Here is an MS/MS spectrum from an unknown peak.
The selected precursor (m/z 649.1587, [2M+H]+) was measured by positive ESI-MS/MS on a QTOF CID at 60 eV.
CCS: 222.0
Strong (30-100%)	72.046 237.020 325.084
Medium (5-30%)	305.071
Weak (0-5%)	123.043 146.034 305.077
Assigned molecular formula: C12H15F3N2O3S. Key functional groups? sulfone; urea; benzene ring; trifluoromethyl. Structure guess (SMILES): CN(C)C(=O)NCc1cc(C(F)(F)F)cc(S(C)(=O)=O)c1.
